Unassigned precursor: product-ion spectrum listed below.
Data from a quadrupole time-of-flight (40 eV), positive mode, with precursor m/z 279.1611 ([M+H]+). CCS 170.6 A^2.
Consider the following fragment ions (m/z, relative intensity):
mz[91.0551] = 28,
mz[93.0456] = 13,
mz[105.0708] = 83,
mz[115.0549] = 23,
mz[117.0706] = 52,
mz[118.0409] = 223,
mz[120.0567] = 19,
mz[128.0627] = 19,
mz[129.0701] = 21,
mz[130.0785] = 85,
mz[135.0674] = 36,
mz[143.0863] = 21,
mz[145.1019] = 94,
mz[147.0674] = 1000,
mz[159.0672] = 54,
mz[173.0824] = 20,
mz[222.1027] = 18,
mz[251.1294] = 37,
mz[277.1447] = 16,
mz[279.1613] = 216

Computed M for [M+H]+: 279.1611 - 1.0073 = 278.1538
Formula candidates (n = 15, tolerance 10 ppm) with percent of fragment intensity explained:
C14H19FN4O -1.7 ppm, 96%
C17H18N4 +2.4 ppm, 100%
C7H16F2N10 +3.9 ppm, 31%
C16H22O4 +7.2 ppm, 30%
C14H22N4S -9.7 ppm, 96%
Assigning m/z 251.1294 as C15H15N4+ works for C17H18N4; the same peak has no subformula in C14H22N4S.
The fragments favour C17H18N4 (+2.4 ppm; RDBE 11).
So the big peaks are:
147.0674 C7H7N4+, loss of C10H12
145.1019 C11H13+, loss of C6H6N4
130.0785 C10H10+, loss of C7H9N4
118.0409 C6H4N3+, loss of C11H15N
105.0708 C8H9+, loss of C9H10N4
In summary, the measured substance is Cc1cccc(C2CCN(c3ncnc4[nH]ccc34)C2)c1, of composition C17H18N4.
